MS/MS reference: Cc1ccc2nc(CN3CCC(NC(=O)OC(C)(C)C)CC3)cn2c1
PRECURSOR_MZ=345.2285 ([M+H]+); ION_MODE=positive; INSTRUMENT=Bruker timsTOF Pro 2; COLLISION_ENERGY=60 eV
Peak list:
**big peaks (> 30 %)** 119.0607 [C7H7N2+]	145.0764 [C9H9N2+]
**mid-size peaks (5–30 %)** 92.0497 [C6H6N+]
Ion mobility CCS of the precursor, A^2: 192.3
